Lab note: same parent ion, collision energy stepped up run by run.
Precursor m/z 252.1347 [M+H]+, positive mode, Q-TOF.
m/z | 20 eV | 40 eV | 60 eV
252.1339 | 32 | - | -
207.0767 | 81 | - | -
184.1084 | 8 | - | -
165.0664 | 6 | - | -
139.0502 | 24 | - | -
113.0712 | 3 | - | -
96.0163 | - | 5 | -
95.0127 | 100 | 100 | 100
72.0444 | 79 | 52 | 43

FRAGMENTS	207.0767 C10H11N2O3+, 139.0502 C6H7N2O2+, 95.0127 C5H3O2+, 72.0444 C3H6NO+
FORMULA	C12H17N3O3
SMILES	CN(C)C(=O)N1CCN(C(=O)c2ccco2)CC1
NAME	4-(furan-2-carbonyl)-N,N-dimethylpiperazine-1-carboxamide
